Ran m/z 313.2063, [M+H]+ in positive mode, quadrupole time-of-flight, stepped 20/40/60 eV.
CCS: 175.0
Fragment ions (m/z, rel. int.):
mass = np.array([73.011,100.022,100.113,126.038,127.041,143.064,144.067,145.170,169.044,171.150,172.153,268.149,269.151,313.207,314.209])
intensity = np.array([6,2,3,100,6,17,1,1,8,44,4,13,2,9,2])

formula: C15H28N4OS
smiles: CCC(CC)(CNC(=O)NC(C)c1nc(C)cs1)N(C)C
